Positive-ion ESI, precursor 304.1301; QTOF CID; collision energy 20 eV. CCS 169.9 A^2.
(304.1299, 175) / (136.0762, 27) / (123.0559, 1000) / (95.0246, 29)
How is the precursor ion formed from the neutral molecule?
[M+H]+
Candidate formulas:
C15H17N3O4 (+3.0 ppm), C10H18ClN7O2 (+5.8 ppm), C14H20F2NO2P (+9.4 ppm), C12H18F5NO2 (-9.7 ppm); 36 CHNOPSFCl formulas within 10 ppm
Composition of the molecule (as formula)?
C15H17N3O4
Calculated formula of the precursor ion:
C15H18N3O4+
Sum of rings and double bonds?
9
Functional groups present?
carboxylic acid, amide, benzene ring, pyrazole
Resolved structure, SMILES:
CCn1ccc(C(=O)N(C)c2ccc(OCC(=O)O)cc2)n1
